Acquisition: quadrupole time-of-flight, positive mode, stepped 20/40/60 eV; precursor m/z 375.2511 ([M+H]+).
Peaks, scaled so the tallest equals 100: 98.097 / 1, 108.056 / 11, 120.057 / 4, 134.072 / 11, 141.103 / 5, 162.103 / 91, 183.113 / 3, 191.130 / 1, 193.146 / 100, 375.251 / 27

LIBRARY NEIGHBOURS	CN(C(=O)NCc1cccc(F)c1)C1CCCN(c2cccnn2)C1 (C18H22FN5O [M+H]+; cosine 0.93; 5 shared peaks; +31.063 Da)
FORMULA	C19H30N6O2
FRAGMENTS	193.146 C10H17N4+; 162.103 C9H12N3+; 141.103 C7H13N2O+; 134.072 C7H8N3+; 120.057 C6H6N3+; 108.056 C5H6N3+
SMILES	n1cccc(N2CCCC(N(C)C(=O)NCC3CCCN(C(C)=O)C3)C2)n1
